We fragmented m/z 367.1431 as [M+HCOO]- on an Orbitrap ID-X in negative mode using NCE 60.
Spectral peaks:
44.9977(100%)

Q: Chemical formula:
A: C17H23ClN2O2
Q: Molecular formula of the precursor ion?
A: C18H24ClN2O4-
Q: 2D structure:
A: CCC(NC(=O)N1C2CCC1C(CO)C2)c1ccc(Cl)cc1
